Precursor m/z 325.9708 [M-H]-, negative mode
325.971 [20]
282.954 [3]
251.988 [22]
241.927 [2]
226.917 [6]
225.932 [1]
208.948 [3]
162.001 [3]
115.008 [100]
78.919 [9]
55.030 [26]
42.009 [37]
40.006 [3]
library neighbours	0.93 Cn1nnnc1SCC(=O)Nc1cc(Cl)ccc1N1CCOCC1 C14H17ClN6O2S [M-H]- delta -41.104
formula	C10H10BrN5OS
fragments	226.917 C8H4BrOS-, 115.008 C2H3N4S-, 78.919 Br-
diagnostic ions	78.919 = bromide
smiles	C(=O)(CSc1nnnn1C)Nc1cccc(Br)c1
name	N-(3-bromophenyl)-2-[(1-methyl-1H-tetraazol-5-yl)sulfanyl]acetamide
instrument	Orbitrap ID-X
collision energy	NCE 20/30/60 merged
